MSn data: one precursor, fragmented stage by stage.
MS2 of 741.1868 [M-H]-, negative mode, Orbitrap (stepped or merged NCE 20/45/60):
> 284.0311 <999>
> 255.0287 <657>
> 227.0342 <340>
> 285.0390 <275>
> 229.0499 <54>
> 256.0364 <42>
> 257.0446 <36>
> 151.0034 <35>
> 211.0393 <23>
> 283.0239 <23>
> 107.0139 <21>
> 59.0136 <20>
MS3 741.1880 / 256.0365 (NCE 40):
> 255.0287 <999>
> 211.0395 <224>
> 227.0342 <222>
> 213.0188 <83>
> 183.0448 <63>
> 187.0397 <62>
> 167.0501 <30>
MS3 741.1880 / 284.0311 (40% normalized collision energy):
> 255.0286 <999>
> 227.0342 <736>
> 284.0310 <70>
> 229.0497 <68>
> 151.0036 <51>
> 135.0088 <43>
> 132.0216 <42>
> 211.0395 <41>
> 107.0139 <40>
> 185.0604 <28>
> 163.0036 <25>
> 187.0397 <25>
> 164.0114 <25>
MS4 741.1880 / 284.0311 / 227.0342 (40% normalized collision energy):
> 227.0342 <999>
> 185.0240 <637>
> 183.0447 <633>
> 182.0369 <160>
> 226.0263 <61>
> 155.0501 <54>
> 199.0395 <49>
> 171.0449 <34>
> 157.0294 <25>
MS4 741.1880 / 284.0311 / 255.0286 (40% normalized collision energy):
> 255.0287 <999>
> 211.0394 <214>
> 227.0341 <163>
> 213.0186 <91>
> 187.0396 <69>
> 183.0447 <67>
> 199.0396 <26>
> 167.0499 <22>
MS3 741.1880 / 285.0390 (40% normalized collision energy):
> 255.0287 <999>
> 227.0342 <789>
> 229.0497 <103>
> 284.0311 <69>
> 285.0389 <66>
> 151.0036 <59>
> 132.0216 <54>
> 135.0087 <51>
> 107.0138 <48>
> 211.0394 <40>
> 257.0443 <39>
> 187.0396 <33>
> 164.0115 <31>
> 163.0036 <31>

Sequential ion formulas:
C32H37O20-, minus C18H29O15 gives C14H8O5-
C32H37O20-, minus C17H29O14 gives C15H8O6-, minus CHO gives C14H7O5-
C32H37O20-, minus C17H28O14 gives C15H9O6-
1. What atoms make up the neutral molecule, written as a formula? C32H38O20
2. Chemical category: Flavonoid glycosides
3. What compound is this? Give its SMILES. c1c(O)cc2oc(-c3ccc(O)cc3)c(OC3OC(CO)C(O)C(OC4OC(CO)C(O)C(O)C4OC4OCC(O)C(O)C4O)C3O)c(=O)c2c1O
